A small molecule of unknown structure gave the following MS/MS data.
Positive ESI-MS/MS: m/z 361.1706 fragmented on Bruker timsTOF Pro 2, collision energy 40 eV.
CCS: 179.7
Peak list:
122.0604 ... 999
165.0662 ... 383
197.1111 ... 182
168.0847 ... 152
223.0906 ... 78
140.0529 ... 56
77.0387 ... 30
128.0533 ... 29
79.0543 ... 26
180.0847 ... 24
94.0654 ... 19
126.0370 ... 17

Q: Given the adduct [M+H]+, what is the neutral mass? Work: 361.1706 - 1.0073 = 360.1633 Da.
Only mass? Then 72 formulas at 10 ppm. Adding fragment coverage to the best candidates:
C15H25FN4O3S +0.5 ppm, 99%
C16H29N2O3PS -0.9 ppm, 99%
C17H29ClN2O2S -1.4 ppm, 99%
C18H24N4O2S +3.7 ppm, 99%
C17H26ClFN2O3 +4.8 ppm, 86%
Tied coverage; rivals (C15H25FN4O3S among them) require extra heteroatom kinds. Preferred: C18H24N4O2S, +3.7 ppm, RDBE 9.
Annotated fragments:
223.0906 C11H15N2OS+, loss of C7H10N2O
197.1111 C10H17N2S+, loss of C8H8N2O2
168.0847 C9H14NS+, loss of C9H11N3O2
165.0662 C8H9N2O2+, loss of C10H16N2S
122.0604 C7H8NO+, loss of C11H17N3OS
Candidate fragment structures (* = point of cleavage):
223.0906 *C(=O)N1CCCC(c2nc(CC)cs2)C1
197.1111 *N1CCCC(c2nc(CC)cs2)C1
165.0662 *C(=O)NCc1cccc(OC)n1
122.0604 *Cc1cccc(OC)n1
Result: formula C18H24N4O2S, SMILES C(=O)(NCc1cccc(OC)n1)N1CCCC(c2nc(CC)cs2)C1
